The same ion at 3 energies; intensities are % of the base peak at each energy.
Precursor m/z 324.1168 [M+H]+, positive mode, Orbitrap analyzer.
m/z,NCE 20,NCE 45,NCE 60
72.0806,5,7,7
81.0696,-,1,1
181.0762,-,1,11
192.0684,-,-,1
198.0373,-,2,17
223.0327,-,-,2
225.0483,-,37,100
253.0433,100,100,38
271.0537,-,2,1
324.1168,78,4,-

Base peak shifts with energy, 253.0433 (C14H9N2OS+) first, then 225.0483 (C13H9N2S+) at the top of the ramp.
1. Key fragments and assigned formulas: 253.0433 C14H9N2OS+; 225.0483 C13H9N2S+
2. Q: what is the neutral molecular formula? C18H17N3OS
3. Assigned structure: Nc1c(C(=O)N2CCCC2)sc2nc(-c3ccccc3)ccc12
